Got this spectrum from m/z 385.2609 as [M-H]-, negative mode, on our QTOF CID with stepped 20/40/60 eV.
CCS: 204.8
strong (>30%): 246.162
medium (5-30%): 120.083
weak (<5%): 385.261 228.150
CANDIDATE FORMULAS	C22H34N4O2 (0.0 ppm), C19H38ClF3N2 (+1.6 ppm), C15H34N10S (-1.8 ppm), C21H39ClN2O2 (-4.7 ppm), C11H34N10O5 (-8.3 ppm); 26 CHNOPSFCl formulas within 10 ppm
FORMULA	C22H34N4O2
FRAGMENTS	246.162 C14H20N3O-, 120.083 C8H10N-
SMILES	CCc1ccccc1NC(=O)CN1CCN(C(=O)NC2CCC(C)CC2)CC1
